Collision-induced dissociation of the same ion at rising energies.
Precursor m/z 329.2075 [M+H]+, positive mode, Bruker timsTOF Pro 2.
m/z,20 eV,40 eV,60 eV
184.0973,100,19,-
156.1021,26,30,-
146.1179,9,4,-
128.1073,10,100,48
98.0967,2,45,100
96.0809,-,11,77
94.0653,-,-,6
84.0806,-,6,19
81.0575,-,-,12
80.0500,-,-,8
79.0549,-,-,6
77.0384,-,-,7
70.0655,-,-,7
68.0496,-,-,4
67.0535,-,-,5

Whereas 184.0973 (C9H14NO3+) is the most intense fragment under gentle conditions, 98.0967 (C6H12N+) prevails under harsh ones.
Note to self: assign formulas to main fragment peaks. 184.0973 C9H14NO3+, 156.1021 C8H14NO2+, 128.1073 C7H14NO+, 98.0967 C6H12N+, 96.0809 C6H10N+, 84.0806 C5H10N+, 81.0575 C5H7N+. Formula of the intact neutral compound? C16H28N2O5. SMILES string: COC1CCCCN(CC(=O)N2CCC(OCCO)CC2)C1=O.
